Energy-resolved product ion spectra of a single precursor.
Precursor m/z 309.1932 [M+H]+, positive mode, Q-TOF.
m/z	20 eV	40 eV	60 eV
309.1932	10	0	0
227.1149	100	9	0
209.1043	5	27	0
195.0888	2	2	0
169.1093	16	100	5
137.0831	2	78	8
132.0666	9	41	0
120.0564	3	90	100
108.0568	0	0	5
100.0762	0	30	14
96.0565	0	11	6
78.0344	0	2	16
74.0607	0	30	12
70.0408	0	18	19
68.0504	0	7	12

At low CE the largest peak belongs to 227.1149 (C9H15N4O3+); by high CE, 120.0564 (C6H6N3+) is largest.
1. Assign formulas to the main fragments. 227.1149 C9H15N4O3+, 209.1043 C9H13N4O2+, 169.1093 C7H13N4O+, 137.0831 C6H9N4+, 132.0666 C5H10NO3+, 120.0564 C6H6N3+, 100.0762 C5H10NO+, 96.0565 C4H6N3+
2. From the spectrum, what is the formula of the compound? C15H24N4O3
3. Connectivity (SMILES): COC1CC(c2ncn[nH]2)N(C(=O)COC2CCCCC2)C1
4. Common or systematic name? 2-(cyclohexyloxy)-1-[(2S,4R)-4-methoxy-2-(1H-1,2,4-triazol-5-yl)pyrrolidin-1-yl]ethan-1-one
